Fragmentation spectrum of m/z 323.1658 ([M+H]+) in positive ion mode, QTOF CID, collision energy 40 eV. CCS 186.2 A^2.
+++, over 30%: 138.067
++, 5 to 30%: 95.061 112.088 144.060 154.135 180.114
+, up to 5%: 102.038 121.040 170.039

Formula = C14H22N6OS
Name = 1-[3,5-dimethyl-1-(propan-2-yl)-1H-pyrazol-4-yl]-3-[5-(propan-2-yl)-1,3,4-thiadiazol-2-yl]urea
Smiles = Cc1nn(C(C)C)c(C)c1NC(=O)Nc1nnc(C(C)C)s1
